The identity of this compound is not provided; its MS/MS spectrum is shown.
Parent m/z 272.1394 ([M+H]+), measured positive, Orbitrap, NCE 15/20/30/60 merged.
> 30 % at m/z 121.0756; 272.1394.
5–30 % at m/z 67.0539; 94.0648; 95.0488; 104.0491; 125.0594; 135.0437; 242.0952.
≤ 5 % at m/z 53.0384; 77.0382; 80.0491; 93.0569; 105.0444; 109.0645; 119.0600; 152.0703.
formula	C15H17N3O2
smiles	c1ccc(OC)cc1C(=O)NC1CCc2nc[nH]c2C1
